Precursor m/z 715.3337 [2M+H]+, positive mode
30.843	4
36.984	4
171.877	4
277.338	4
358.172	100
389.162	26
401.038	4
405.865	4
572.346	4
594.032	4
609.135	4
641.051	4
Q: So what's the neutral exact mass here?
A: 357.1623
Q: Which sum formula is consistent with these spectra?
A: C18H23N5OS
Q: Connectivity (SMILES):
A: CC(C(=O)Nc1sc2c(c1C#N)CCC(C(C)(C)C)C2)n1cncn1
Q: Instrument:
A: Bruker timsTOF Pro 2
Q: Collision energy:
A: stepped 20/40/60 eV
Q: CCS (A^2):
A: 246.1
